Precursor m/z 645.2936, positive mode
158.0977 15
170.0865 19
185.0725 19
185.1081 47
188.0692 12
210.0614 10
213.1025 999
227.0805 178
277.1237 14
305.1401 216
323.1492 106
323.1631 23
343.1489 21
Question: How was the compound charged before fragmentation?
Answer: [2M+H]+
Question: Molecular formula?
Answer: C18H18N4O2
Question: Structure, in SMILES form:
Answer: c1cncc(NC(=O)c2cccc(Cn3nc(C)cc3C)c2)c1O
Question: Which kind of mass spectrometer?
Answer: Bruker timsTOF Pro 2
Question: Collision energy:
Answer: 60 eV
Question: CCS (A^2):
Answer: 243.0
